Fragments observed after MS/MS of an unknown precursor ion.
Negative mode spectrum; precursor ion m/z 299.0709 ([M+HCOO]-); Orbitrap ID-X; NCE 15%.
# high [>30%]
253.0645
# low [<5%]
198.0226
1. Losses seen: CH2O2 (formic acid from the adduct) to 253.0645
2. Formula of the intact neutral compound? C11H14N2O3S
3. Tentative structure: Cc1ccc(S(=O)(=O)NC2CC2)cc1C(N)=O
